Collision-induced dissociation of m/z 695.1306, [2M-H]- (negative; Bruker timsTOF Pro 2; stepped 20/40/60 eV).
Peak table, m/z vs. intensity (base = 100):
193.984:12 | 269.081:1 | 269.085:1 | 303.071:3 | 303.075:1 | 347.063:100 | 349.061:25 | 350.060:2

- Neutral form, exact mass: 348.0699
- Write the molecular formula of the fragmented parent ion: C34H33Cl2N4O4S2-
- Interpreted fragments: 347.063 C17H16ClN2O2S-, 193.984 C9H5ClNS-
- Which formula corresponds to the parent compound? C17H17ClN2O2S
- Compute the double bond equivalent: 10
- What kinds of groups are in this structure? carboxylic acid; tertiary amine; benzene ring; pyrrolidine; thiazole; aryl chloride
- What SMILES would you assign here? O=C(O)C1CC2CCC1N2Cc1nc(-c2cccc(Cl)c2)cs1
